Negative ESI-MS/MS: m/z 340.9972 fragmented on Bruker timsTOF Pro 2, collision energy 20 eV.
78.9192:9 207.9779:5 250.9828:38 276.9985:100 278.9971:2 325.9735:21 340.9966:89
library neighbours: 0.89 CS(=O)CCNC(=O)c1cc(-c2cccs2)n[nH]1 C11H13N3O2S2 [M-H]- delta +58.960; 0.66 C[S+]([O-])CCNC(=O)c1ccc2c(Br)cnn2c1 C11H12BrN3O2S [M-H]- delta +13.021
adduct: [M-H]-
formula: C13H15BrN2O2S
groups: amide, benzene ring, indole, aryl bromide
smiles: Cc1ccc(Br)c2[nH]c(C(=O)NCCS(C)=O)cc12
